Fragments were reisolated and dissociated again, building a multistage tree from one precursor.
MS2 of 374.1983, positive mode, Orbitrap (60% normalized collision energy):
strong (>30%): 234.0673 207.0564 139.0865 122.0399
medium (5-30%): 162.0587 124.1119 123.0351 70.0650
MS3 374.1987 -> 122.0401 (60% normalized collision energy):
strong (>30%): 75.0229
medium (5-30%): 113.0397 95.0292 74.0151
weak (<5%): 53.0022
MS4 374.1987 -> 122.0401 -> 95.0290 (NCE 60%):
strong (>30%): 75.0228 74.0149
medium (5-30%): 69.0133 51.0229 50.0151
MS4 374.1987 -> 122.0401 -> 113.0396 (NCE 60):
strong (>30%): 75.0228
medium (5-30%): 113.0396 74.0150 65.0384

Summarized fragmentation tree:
C19H25FN5O2+ -(C12H20N4O2)-> C7H5FN+ -(CHN)-> C6H4F+
1. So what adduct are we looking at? [M+H]+
2. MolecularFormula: C19H24FN5O2
3. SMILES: NC(=O)C1CC(C(=O)N2CCC(N3CCCC3)C2)=NN1c1ccc(F)cc1
